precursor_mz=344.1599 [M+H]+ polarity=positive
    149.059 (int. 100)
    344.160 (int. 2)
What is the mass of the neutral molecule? 343.1532. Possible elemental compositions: C15H25ClF3NO2 (+0.1 ppm), C18H21N3O4 (-1.7 ppm), C10H23ClFN7O3 (-2.5 ppm), C18H27ClFNS (-3.1 ppm), C12H26ClN3O6 (+4.7 ppm); 24 CHNOPSFCl formulas within 5 ppm. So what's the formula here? C18H21N3O4. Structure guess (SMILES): COc1cc(C(=O)N2CCN(C(=O)c3ncoc3C)CC2)ccc1C. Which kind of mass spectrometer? Orbitrap ID-X. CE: NCE 20.
